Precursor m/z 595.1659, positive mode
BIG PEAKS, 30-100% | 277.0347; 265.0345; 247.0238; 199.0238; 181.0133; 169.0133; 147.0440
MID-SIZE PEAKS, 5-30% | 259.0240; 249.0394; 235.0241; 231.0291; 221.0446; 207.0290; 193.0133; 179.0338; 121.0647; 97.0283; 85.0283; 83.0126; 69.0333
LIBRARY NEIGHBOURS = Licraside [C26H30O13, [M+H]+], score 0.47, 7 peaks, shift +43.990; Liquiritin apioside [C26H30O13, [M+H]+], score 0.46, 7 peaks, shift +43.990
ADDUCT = [M+H-H2O]+
CANDIDATE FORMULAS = C27H32O16 (+0.3 ppm), C37H31ClF2O2S (-1.5 ppm), C33H34Cl2O7 (+1.7 ppm), C17H33FN6O15S (-2.7 ppm); 490 CHNOPSFCl formulas within 5 ppm
FORMULA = C27H32O16
FRAGMENTS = 277.0347 C13H9O7+, 265.0345 C12H9O7+, 199.0238 C8H7O6+, 181.0133 C8H5O5+, 169.0133 C7H5O5+
NP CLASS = Shikimates and Phenylpropanoids; Flavonoids; Chalcones
GROUPS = ketone, phenol, alcohol, benzene ring
SMILES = O=C1C(=C(O)C=Cc2ccc(O)cc2)C(O)=C(C2OC(CO)C(O)C(O)C2O)C(=O)C1(O)C1OC(CO)C(O)C(O)C1O
NAME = Hydroxysafflor Yellow A
MAIN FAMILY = Asteraceae
INSTRUMENT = Orbitrap ID-X
COLLISION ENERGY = NCE 60%
